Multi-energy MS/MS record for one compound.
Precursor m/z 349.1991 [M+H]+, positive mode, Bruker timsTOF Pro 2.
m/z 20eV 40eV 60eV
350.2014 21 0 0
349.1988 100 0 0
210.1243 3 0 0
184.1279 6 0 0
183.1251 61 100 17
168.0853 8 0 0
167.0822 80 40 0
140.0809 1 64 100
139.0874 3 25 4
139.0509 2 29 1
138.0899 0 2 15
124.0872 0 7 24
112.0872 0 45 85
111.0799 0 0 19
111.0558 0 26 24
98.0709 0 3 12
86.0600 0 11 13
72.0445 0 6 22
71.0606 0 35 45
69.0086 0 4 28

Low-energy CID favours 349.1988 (C16H25N6O3+), whereas high-energy CID favours 140.0809 (C6H10N3O+).
{"formula": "C16H24N6O3", "smiles": "CCc1n[nH]c(C2CN(C(=O)CCCc3nc(CC)no3)CCO2)n1"}
